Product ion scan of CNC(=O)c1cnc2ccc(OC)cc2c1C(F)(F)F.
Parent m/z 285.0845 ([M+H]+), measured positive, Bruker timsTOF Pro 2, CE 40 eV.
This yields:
185.045 999 C9H6F3N+
206.062 253
208.058 38
213.040 139 C10H6F3NO+
226.048 67 C11H7F3NO+
228.064 319 C11H9F3NO+
256.059 44 C12H9F3NO2+
Collision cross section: 157.3
